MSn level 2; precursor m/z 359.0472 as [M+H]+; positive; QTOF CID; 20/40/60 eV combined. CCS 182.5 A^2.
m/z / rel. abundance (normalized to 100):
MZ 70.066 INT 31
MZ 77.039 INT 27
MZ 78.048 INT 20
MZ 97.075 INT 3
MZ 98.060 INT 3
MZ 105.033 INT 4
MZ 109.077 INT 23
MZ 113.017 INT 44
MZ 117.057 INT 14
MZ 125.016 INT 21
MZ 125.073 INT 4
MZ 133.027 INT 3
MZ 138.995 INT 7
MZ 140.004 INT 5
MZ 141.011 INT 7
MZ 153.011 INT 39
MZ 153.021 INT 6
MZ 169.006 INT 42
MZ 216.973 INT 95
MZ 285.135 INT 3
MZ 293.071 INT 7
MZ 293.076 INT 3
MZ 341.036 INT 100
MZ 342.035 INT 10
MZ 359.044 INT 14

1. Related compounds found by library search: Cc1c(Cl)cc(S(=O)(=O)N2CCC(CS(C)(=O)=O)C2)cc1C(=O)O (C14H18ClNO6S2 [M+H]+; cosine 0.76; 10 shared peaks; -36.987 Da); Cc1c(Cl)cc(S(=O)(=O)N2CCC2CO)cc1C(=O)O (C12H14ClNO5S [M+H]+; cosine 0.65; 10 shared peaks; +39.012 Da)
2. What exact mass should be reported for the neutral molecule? 358.0390
3. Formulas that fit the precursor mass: C14H13Cl2FN4O2 (-0.1 ppm), C22H11ClO3 (+0.7 ppm), C14H15ClN2O5S (+2.5 ppm), C12H9ClF6N4 (-5.8 ppm); 162 CHNOPSFCl formulas within 10 ppm
4. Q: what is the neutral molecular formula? C14H15ClN2O5S
5. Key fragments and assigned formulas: 341.036 C14H14ClN2O4S+; 216.973 C8H6ClO3S+; 169.006 C6H5N2O2S+; 153.011 C8H6ClO+; 113.017 C4H5N2S+
6. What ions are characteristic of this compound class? 125.016 = chlorobenzyl; 77.039 = phenyl
7. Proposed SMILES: Cc1c(C(=O)O)cc(Cl)cc1S(=O)(=O)N1CC(=O)N(C2CC2)C1
8. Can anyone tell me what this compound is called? 5-chloro-3-[(3-cyclopropyl-4-oxoimidazolidin-1-yl)sulfonyl]-2-methylbenzoic acid
